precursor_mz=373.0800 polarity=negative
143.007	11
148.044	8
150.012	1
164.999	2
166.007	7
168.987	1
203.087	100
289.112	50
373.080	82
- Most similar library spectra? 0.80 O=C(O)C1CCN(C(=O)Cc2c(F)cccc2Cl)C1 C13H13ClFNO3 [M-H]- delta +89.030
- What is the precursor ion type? [M-H]-
- Formulas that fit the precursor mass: C16H20ClFN2O3S (+1.5 ppm), C14H22ClF3N2S2 (+2.1 ppm), C15H22Cl2F2O4 (+2.6 ppm), C11H16Cl2N10O (-3.4 ppm); 158 CHNOPSFCl formulas within 10 ppm
- What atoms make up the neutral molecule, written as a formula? C16H20ClFN2O3S
- Which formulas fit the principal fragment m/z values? 148.044 C5H10NO2S-, 143.007 C7H5ClF-
- Name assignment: 1-[2-(2-chloro-6-fluorophenyl)acetyl]-N-cyclopentylazetidine-3-sulfonamide
- Structure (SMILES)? O=C(Cc1c(F)cccc1Cl)N1CC(S(=O)(=O)NC2CCCC2)C1
- Which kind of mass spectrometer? Bruker timsTOF Pro 2
- Which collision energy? 20 eV
- Collision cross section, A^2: 189.4
